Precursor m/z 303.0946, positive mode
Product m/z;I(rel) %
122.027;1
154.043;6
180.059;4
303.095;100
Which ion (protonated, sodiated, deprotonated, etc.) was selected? [M+H]+
Exact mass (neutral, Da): 302.0871
Assigned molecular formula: C11H18N4O2S2
Proposed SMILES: CN(CC1CN(c2nc(C3CC3)ns2)C1)S(C)(=O)=O
Which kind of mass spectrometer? Orbitrap ID-X
Energy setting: 15% (normalized)
